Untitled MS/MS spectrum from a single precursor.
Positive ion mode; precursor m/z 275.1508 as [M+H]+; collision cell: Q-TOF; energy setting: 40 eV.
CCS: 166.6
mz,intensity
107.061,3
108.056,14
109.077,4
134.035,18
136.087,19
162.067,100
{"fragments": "162.067 C8H8N3O+, 136.087 C7H10N3+, 134.035 C6H4N3O+", "formula": "C14H18N4O2", "rdbe": "8", "groups": "urea; pyrimidine", "smiles": "O=C(Nc1cnc(C2CC2)nc1)NC1CC2CCC1O2", "name": "1-(2-cyclopropylpyrimidin-5-yl)-3-{7-oxabicyclo[2.2.1]heptan-2-yl}urea"}
